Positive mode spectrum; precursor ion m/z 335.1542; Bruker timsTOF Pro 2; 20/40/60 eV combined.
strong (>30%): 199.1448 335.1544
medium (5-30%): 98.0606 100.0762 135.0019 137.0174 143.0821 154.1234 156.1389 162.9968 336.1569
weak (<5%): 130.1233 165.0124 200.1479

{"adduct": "[M+H]+", "formula": "C16H22N4O2S", "smiles": "CC(C)CN1CCOC(CNC(=O)c2nc3cccnc3s2)C1"}
